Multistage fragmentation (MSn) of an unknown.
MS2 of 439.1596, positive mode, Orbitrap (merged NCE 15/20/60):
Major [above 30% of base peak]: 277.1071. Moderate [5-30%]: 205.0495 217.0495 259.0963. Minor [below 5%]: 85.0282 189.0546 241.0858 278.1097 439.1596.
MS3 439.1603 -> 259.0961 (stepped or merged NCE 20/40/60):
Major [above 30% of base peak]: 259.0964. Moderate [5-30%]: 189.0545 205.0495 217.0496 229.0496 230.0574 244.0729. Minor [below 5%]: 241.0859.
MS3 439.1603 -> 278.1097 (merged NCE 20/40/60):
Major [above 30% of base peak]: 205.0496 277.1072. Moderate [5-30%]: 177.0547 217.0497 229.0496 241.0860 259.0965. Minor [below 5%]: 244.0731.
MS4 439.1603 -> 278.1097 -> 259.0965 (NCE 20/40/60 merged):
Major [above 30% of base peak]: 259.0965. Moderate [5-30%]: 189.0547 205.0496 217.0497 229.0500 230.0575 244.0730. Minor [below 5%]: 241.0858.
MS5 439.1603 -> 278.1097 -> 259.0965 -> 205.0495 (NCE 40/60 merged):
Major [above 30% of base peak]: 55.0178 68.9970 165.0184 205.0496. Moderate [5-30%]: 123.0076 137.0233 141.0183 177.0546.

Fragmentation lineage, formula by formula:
C21H27O10+ -(C6H12O6)-> C15H15O4+
ADDUCT: [M+H]+
FORMULA: C21H26O10
CLASS: Benzopyrans
SMILES: Cc1cc(=O)c2c(O)c3c(cc2o1)OC(C)(C)C(OC1OC(CO)C(O)C(O)C1O)C3
NAME: sec-o-Glucosylhamaudol
MAIN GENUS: Saposhnikovia
